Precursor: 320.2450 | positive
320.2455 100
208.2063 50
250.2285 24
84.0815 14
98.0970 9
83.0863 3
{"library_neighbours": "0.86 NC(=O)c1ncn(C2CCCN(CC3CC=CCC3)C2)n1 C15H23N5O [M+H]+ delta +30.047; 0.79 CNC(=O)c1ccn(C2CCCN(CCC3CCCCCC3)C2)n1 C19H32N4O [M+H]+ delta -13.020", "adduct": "[M+H]+", "formula": "C17H29N5O", "fragments": "208.2063 C14H26N+, 98.0970 C6H12N+, 84.0815 C5H10N+", "smiles": "NC(=O)c1ncn(C2CCCN(CCCC3CCCCC3)C2)n1", "name": "1-[1-(3-cyclohexylpropyl)piperidin-3-yl]-1H-1,2,4-triazole-3-carboxamide", "instrument": "Bruker timsTOF Pro 2", "collision_energy": "20/40/60 eV combined", "ccs": "183.8"}
